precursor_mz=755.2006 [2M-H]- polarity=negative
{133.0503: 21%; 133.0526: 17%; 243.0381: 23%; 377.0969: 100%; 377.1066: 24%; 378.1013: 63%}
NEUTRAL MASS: 378.1052
FORMULA: C16H13F3N6O2
NAME: 7-methyl-N-{3-[(2,2,2-trifluoroethyl)carbamoyl]phenyl}-[1,2,4]triazolo[1,5-a]pyrimidine-2-carboxamide
SMILES: Cc1ccnc2nc(C(=O)Nc3cccc(C(=O)NCC(F)(F)F)c3)nn12
INSTRUMENT: Bruker timsTOF Pro 2
COLLISION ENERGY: 20/40/60 eV combined
CCS: 254.4
